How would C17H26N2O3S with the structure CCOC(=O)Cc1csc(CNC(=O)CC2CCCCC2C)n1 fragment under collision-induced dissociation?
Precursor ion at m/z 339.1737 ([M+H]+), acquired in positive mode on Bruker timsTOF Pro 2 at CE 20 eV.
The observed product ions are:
+++, above 30% of base peak: [201.0696 / 339.1742]
++, 5-30%: [139.1123 / 184.0431]
+, below 5%: [95.0861 / 111.1173]
CCS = 185.5
